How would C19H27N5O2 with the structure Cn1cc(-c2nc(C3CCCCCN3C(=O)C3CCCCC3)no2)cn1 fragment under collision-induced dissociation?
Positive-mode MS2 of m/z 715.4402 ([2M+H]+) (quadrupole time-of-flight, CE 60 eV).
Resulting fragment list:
above 30% of base peak at m/z 98.0983, 248.1521.
5-30% at m/z 83.0868, 109.0415.
